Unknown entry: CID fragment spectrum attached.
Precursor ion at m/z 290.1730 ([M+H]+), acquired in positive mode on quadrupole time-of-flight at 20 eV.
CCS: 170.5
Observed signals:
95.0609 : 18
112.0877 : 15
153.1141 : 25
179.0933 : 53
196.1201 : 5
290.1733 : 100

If [M+H]+ is correct, the neutral compound is 290.1730 - 1.0073 = 289.1657 Da.
Taking C13H19N7O from the 15 candidates at 10 ppm (+2.1 ppm error, RDBE 8).
The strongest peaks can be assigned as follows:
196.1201 C8H14N5O+, loss of C5H6N2
179.0933 C8H11N4O+, loss of C5H9N3
153.1141 C7H13N4+, loss of C6H7N3O
112.0877 C5H10N3+, loss of C8H10N4O
95.0609 C5H7N2+, loss of C8H13N5O
The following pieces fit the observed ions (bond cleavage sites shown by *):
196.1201 *NC(=O)Nc1cc2n(n1)CCN(C)C2
179.0933 *C(=O)Nc1cc2n(n1)CCN(C)C2
153.1141 *Nc1cc2n(n1)CCN(C)C2
112.0877 *NCCc1cn[nH]c1
Taken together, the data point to CN1CCn2nc(NC(=O)NCCc3cn[nH]c3)cc2C1 (C13H19N7O).
